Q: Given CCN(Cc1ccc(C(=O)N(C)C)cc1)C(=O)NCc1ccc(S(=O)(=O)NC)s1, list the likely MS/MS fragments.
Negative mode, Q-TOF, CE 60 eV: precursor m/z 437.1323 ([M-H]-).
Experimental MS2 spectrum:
strong (>30%): 123.0144 93.9970 80.9812 64.9704
medium (5-30%): 175.9910 175.9835 158.0585 148.0791 148.0757 138.0040 124.0234 112.0223 111.0559 110.0063 91.9813 82.9958
weak (<5%): 139.0032 111.9995 77.0375 63.9619
